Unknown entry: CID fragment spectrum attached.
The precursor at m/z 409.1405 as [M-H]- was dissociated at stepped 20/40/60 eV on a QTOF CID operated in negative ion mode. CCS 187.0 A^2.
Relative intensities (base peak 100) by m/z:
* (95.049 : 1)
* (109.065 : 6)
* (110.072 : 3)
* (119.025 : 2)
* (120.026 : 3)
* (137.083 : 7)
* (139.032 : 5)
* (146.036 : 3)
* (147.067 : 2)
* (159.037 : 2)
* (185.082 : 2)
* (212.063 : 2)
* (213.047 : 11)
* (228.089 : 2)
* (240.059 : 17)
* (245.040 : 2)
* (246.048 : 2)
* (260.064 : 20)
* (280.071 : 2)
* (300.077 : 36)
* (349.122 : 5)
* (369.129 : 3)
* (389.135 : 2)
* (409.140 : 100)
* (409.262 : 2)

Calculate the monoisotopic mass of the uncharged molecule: 410.1478
Give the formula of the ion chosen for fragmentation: C18H17F4N6O-
Major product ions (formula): 300.077 C13H10F4N3O-; 260.064 C13H8F2N3O-; 213.047 C12H6FN2O-
What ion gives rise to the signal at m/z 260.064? C13H8F2N3O-
The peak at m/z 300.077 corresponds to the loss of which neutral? C5H7N3
Which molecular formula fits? C18H18F4N6O
What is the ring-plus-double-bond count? 11
Functional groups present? tertiary amine; benzene ring; pyrrolidine; trifluoromethyl; aryl fluoride
Q: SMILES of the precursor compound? c1cc(F)ccc1-c1noc(C2(C(F)(F)F)CCN(Cc3n[nH]c(CC)n3)C2)n1
